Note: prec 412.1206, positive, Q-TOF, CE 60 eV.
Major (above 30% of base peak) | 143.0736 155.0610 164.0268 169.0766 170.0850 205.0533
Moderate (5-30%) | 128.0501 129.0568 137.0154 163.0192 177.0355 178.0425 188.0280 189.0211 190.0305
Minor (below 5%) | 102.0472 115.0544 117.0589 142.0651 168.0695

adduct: [M+H]+
formula: C17H22ClN5O3S
smiles: Cn1ccc(C(NC(=O)N2CCC(S(N)(=O)=O)CC2)c2ccc(Cl)cc2)n1
